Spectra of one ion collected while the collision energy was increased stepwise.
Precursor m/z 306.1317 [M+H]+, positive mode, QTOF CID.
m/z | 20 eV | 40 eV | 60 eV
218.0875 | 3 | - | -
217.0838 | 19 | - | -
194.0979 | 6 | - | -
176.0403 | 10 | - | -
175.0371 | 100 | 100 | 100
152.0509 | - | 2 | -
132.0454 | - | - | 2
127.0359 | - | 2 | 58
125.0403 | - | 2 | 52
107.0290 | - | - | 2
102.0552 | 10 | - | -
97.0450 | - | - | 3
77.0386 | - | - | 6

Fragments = 217.0838 C11H12F3O+, 175.0371 C8H6F3O+, 127.0359 C7H5F2+, 102.0552 C4H8NO2+
Formula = C14H18F3NO3
Smiles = COCC(=O)NCc1ccc(OC(C)C)cc1C(F)(F)F
